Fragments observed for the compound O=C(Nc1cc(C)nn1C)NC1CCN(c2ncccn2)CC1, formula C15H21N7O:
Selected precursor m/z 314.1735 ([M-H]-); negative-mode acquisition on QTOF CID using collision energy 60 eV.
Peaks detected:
95.049 100
108.056 10
110.073 33
CCS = 188.6
